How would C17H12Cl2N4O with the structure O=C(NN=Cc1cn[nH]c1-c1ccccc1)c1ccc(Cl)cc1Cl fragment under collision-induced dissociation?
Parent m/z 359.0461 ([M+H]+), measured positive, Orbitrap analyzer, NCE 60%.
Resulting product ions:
95.048;4.7 / 104.049;6.5 / 115.054;70.8 / 116.049;20.6 / 118.065;5.4 / 129.045;4.0 / 134.060;4.3 / 140.049;3.8 / 142.064;13.7 / 143.060;8.8 / 145.075;26.1 / 159.971;7.8 / 170.071;18.8 / 171.971;4.1 / 172.955;100.0
